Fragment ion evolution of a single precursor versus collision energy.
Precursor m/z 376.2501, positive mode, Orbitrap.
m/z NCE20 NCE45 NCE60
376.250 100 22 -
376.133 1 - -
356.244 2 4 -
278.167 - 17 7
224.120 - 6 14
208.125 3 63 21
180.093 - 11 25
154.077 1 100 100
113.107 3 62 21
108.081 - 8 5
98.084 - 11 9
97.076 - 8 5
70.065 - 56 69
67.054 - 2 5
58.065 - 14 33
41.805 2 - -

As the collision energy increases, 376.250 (C20H31FN5O+) gives way to 154.077 (C7H9FN3+) as the dominant ion.
How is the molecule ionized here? [M+H]+
Peak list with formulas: 278.167 C15H21FN3O+, 224.120 C11H15FN3O+, 208.125 C11H15FN3+, 180.093 C9H11FN3+, 154.077 C7H9FN3+, 113.107 C6H13N2+, 98.084 C5H10N2+, 70.065 C4H8N+
Deduce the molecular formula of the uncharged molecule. C20H30FN5O
Any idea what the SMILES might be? CCc1ncnc(N2CCC(OCC#CCN3CCN(C)CC3)CC2)c1F
